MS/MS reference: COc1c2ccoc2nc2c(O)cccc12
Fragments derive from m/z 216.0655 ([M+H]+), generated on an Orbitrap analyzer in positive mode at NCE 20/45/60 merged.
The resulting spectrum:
major (>30%) at m/z 145.0523,201.0424 [C11H7NO3+],216.0659 [C12H10NO3+].
moderate (5-30%) at m/z 117.0573,144.0445.
minor (<5%) at m/z 177.0423.
